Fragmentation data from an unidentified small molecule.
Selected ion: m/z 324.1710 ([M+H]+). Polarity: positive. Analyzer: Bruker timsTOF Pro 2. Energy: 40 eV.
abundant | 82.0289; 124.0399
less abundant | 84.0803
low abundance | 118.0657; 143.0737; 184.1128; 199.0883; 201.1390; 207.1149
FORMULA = C19H21N3O2
SMILES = Cc1noc(C)c1C(=O)N1CCC(c2c[nH]c3ccccc23)CC1
